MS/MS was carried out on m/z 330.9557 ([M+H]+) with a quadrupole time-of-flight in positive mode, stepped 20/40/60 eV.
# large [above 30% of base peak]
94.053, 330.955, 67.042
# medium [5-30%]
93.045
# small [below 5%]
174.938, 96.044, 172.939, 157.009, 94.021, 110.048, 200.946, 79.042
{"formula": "C11H8BrFN2O2S", "smiles": "O=S(=O)(Nc1ccncc1)c1ccc(F)c(Br)c1", "name": "3-bromo-4-fluoro-N-(pyridin-4-yl)benzene-1-sulfonamide"}
